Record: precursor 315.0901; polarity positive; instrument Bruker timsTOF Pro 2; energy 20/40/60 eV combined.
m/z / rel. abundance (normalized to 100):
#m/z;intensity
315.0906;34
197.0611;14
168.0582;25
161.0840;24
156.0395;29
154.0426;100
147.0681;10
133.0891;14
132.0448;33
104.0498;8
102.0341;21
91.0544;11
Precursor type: [M+H]+. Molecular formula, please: C17H15ClN2O2. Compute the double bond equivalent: 11. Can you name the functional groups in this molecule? amide; nitrile; benzene ring; aryl chloride. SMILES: Cc1cc(Cl)cc(C)c1NC(=O)COc1ccc(C#N)cc1.
